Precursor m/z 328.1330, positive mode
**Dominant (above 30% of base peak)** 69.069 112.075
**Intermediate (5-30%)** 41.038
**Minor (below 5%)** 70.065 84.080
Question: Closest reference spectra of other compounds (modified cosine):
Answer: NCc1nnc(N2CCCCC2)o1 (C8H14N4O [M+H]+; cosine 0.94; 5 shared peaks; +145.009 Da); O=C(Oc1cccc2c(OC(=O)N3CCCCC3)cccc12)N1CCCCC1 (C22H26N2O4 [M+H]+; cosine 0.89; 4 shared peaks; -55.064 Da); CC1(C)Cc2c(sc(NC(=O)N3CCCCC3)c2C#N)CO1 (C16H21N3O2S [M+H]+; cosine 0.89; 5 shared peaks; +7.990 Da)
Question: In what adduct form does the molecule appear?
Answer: [M+H]+
Question: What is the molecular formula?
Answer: C14H21N3O4S
Question: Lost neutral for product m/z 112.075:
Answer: C8H12N2O3S
Question: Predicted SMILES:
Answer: CN(C)S(=O)(=O)Nc1cccc(OC(=O)N2CCCCC2)c1
Question: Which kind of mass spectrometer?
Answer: Orbitrap ID-X
Question: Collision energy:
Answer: NCE 60
